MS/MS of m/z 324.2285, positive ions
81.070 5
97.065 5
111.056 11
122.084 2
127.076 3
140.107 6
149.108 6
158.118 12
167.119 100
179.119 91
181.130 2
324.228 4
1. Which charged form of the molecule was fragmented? [M+H]+
2. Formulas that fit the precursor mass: C17H29N3O3 (+1.0 ppm), C12H30ClN7O (+3.7 ppm), C15H26FN7 (-6.6 ppm); 15 CHNOPSFCl formulas within 10 ppm
3. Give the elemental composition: C17H29N3O3
4. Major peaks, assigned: 179.119 C10H15N2O+; 167.119 C9H15N2O+; 158.118 C8H16NO2+; 149.108 C9H13N2+; 111.056 C5H7N2O+
5. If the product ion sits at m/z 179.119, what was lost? C7H15NO2
6. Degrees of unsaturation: 5
7. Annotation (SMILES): Cn1ccnc1C1OCCCC1CNCC1(CO)CCOCC1
8. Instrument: Bruker timsTOF Pro 2
9. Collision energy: 40 eV
10. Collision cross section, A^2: 177.5
